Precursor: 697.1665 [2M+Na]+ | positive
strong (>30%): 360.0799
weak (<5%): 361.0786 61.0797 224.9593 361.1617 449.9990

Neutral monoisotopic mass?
337.0896
Formula:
C15H16FN3O3S
Instrument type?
Bruker timsTOF Pro 2
CE:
40 eV
CCS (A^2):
254.3
